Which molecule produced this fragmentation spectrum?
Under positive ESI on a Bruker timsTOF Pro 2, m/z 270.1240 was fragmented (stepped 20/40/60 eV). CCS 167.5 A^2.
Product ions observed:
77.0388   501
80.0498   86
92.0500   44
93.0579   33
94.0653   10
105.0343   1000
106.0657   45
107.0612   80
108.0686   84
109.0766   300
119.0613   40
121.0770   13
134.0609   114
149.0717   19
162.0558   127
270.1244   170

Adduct [M+H]+ -> M = 270.1240 - 1.0073 = 269.1167 Da
Elemental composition C15H15N3O2 (+1.1 ppm, RDBE 10), picked from 20 formulas within 10 ppm.
The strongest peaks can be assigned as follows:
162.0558 C9H8NO2+, loss of C6H8N2
134.0609 C8H8NO+, loss of C7H8N2O
109.0766 C6H9N2+, loss of C9H7NO2
108.0686 C6H8N2+, loss of C9H8NO2
107.0612 C6H7N2+, loss of C9H9NO2
106.0657 C7H8N+, loss of C8H8N2O2
105.0343 C7H5O+, loss of C8H11N3O; benzoyl
80.0498 C5H6N+, loss of C10H10N2O2
77.0388 C6H5+, loss of C9H11N3O2; phenyl
These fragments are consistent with 2-(phenylformamido)-N-[(pyridin-4-yl)methyl]acetamide, C15H15N3O2 (O=C(CNC(=O)c1ccccc1)NCc1ccncc1).
